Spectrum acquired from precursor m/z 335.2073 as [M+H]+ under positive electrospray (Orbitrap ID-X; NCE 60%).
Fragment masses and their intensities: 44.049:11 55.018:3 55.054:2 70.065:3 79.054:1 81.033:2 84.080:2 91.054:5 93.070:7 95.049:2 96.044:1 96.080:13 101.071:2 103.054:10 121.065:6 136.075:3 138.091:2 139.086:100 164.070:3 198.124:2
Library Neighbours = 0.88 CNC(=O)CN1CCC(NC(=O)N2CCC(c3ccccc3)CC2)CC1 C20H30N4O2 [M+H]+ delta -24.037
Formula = C17H26N4O3
Groups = amide; tertiary amine; urea; piperidine; pyrrolidine; furan
Smiles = C1CC(c2ccco2)CN1C(=O)NC1CCN(CC(=O)NC)CC1
